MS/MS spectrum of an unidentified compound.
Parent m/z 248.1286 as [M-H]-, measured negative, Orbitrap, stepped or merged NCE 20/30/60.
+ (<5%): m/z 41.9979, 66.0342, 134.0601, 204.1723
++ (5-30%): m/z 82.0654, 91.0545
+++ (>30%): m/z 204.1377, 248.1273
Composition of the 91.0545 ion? C7H7-
Any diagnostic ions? 41.9979 = cyanate
Composition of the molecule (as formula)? C14H19NO3
Detected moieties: carboxylic acid; amide; benzene ring
Inferred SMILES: O=C(O)C(CC(C)C)NC(=O)c1cccc(C)c1
